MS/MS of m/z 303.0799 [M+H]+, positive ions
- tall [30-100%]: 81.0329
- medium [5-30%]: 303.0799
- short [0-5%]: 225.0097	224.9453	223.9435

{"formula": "C15H14N2O3S", "precursor_ion": "C15H15N2O3S+", "fragments": "81.0329 C5H5O+", "smiles": "COc1ccc2sc(N(Cc3ccco3)C(C)=O)nc2c1", "instrument": "Orbitrap ID-X", "collision_energy": "NCE 15"}
